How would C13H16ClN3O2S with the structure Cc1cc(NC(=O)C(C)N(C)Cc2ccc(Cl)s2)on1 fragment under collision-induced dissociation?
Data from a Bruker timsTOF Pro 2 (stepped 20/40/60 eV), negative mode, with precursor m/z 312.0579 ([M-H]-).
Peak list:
> 80.980: 5 "C4HS-"
> 96.005: 4 "C5H4S-"
> 97.041: 21 "C4H5N2O-"
> 116.956: 2 "C4H2ClS-"
> 124.023: 5 "C6H6NS-"
> 137.030: 3 "C7H7NS-"
> 152.054: 16 "C8H10NS-"
> 195.058: 3
> 276.082: 60 "C13H14N3O2S-"
> 312.059: 100 "C13H15ClN3O2S-"
